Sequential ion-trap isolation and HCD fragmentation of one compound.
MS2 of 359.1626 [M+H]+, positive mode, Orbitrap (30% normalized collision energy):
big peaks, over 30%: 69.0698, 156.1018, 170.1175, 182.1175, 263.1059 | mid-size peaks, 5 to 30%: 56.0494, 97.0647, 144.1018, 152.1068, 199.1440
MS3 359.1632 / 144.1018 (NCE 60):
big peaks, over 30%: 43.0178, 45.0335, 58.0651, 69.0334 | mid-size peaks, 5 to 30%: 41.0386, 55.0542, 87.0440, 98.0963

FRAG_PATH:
C16H27N2O5S+, minus C9H13NO3S gives C7H14NO2+
- Proposed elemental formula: C16H26N2O5S
- Best-matching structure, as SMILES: N1(C(=O)C2CCCC2)CC(S(=O)(=O)N2CCC(C(=O)O)C2CC)C1
- Identified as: 1-[(1-cyclopentanecarbonylazetidin-3-yl)sulfonyl]-2-ethylpyrrolidine-3-carboxylic acid
